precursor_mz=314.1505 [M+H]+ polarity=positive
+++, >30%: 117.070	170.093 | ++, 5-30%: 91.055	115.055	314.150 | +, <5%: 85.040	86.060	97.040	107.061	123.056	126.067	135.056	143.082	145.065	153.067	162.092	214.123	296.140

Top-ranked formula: C17H19N3O3. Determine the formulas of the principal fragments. 170.093 C7H12N3O2+; 117.070 C9H9+; 115.055 C9H7+. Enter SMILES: O=C(NC1COCC1Oc1cn[nH]c1)C1Cc2ccccc2C1. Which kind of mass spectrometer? Bruker timsTOF Pro 2. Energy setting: 20/40/60 eV combined. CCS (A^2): 169.5.
